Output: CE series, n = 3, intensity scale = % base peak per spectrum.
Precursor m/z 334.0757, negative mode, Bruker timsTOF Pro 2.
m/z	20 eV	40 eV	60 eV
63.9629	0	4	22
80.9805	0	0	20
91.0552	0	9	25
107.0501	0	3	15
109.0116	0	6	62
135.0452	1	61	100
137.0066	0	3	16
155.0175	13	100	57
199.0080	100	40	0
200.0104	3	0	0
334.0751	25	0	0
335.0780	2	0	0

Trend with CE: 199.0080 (C8H7O4S-) dominant early, 135.0452 (C8H7O2-) dominant late.
Selected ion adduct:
[M-H]-
What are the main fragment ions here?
199.0080 C8H7O4S-, 155.0175 C7H7O2S-, 137.0066 C7H5OS-, 135.0452 C8H7O2-, 109.0116 C6H5S-, 107.0501 C7H7O-, 91.0552 C7H7-, 63.9629 O2S-
Which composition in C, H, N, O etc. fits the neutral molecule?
C16H17NO5S
Candidate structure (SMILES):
c1(C)ccc(S(=O)(=O)Nc2cc(CC)ccc2O)cc1C(=O)O
